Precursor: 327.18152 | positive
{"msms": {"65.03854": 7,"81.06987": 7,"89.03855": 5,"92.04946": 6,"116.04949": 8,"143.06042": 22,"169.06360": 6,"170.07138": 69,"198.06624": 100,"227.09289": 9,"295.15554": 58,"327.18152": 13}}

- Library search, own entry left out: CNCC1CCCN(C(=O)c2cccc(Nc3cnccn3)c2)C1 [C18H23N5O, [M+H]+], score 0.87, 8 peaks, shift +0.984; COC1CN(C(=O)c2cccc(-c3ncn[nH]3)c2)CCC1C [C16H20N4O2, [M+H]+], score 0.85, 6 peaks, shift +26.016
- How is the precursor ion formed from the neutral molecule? [M+H]+
- Which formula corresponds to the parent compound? C18H22N4O2
- Major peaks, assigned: 295.15554 C17H19N4O+; 227.09289 C12H11N4O+; 198.06624 C11H8N3O+; 170.07138 C10H8N3+; 143.06042 C9H7N2+; 116.04949 C8H6N+; 81.06987 C6H9+; 65.03854 C5H5+
- Neutral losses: CH4O (methanol) to 295.15554
- Propose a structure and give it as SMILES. COC1(C)CCN(C(=O)c2cccc(Nc3cnccn3)c2)CC1
- MS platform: Orbitrap ID-X, MSn scans merged into one pseudo-MS2
- Energy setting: stepped or merged NCE 15/20/30/40/60
